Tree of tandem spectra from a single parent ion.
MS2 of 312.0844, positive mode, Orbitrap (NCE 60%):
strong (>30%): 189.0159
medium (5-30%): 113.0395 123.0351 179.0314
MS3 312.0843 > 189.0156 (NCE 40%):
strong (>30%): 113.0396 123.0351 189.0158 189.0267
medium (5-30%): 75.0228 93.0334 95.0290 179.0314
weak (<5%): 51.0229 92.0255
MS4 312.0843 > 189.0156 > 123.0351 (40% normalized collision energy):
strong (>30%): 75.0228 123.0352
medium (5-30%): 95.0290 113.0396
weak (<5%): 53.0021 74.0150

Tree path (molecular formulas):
C15H13F3NO3+ -(C7H9NO)-> C8H4F3O2+
The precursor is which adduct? [M+H-H2O]+
Formula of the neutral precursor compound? C15H14F3NO4
2D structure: FC(F)(F)Oc1ccc(C(=O)NCC(C)(O)c2ccco2)cc1
